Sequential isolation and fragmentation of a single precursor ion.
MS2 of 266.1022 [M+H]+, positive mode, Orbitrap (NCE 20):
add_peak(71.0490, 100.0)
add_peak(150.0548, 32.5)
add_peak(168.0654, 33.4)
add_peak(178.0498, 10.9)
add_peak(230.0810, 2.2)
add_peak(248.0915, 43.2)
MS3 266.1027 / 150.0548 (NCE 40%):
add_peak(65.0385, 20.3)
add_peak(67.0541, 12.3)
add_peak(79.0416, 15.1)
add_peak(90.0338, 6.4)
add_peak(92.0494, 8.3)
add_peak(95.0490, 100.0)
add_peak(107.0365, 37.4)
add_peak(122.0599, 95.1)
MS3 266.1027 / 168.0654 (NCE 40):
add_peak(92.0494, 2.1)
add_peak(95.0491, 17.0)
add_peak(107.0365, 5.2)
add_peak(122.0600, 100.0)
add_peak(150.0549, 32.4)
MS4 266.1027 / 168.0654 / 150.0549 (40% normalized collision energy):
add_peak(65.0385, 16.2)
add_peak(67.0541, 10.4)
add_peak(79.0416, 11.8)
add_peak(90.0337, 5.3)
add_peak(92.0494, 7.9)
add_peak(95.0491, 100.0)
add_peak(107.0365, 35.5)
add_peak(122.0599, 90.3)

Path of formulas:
C13H16NO5+, minus C5H8O3 gives C8H8NO2+
C13H16NO5+, minus C5H6O2 gives C8H10NO3+, minus H2O gives C8H8NO2+
1. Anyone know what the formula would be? C13H15NO5
2. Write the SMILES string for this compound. COc1ccc(NC(=O)C2CCCO2)c(C(=O)O)c1
3. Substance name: 5-methoxy-2-[(2S)-oxolane-2-amido]benzoic acid
